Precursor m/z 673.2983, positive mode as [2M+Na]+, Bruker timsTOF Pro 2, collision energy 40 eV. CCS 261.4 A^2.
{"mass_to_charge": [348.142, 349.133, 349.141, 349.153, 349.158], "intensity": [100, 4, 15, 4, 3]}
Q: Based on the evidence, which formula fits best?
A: C17H19N5O2
